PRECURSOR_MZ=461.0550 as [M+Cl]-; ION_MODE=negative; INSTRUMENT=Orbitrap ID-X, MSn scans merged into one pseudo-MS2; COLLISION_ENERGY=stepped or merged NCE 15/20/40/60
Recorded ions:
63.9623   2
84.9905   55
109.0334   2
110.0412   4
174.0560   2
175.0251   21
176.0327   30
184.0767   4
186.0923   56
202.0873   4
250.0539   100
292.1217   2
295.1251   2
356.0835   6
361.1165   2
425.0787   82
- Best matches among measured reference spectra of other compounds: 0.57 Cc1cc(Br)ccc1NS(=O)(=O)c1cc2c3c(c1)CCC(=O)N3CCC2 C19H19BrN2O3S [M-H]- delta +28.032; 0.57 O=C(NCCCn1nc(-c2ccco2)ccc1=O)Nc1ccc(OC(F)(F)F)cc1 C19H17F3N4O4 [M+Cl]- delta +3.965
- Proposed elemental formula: C19H17F3N2O4S
- Product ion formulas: 425.0787 C19H16F3N2O4S-, 250.0539 C12H12NO3S-, 186.0923 C12H12NO-, 176.0327 C7H5F3NO-, 84.9905 CF3O-
- Sum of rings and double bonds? 11
- SMILES: O=C1CCc2cc(S(=O)(=O)Nc3ccc(OC(F)(F)F)cc3)cc3c2N1CCC3
